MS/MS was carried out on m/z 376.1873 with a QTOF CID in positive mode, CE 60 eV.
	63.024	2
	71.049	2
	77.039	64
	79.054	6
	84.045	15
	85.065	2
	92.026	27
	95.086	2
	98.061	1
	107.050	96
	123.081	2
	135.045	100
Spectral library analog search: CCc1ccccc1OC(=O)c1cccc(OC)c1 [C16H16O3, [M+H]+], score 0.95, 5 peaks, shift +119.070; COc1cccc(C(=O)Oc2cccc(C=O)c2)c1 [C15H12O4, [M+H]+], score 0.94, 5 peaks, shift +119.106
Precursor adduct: [M+H]+
Candidate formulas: C15H21F4N7 (+1.5 ppm), C19H25N3O5 (+1.6 ppm), C16H32ClF2NO2S (-2.7 ppm), C19H28ClF2NO2 (+6.3 ppm), C11H28Cl2FN9 (-7.6 ppm); 69 CHNOPSFCl formulas within 10 ppm
What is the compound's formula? C19H25N3O5
Composition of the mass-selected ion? C19H26N3O5+
Peak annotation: 135.045 C8H7O2+; 107.050 C7H7O+; 84.045 C4H6NO+; 79.054 C6H7+; 77.039 C6H5+
What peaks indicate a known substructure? 135.045 = methylenedioxybenzyl or methoxybenzoyl, 77.039 = phenyl
Annotated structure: COc1cccc(C(=O)NCC(=O)NC2CCC(=O)NC2C2CCCO2)c1
